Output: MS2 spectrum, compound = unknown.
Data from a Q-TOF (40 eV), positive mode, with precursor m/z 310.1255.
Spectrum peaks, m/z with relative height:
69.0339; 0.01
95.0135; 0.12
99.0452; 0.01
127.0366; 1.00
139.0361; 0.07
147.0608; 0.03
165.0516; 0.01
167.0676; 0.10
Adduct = [M+H]+
Formula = C16H17F2NO3
Groups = ester; amide; methoxy; benzene ring; aryl fluoride
Smiles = COC(=O)C1(C(=O)NCC2(c3c(F)cccc3F)CC2)CC1
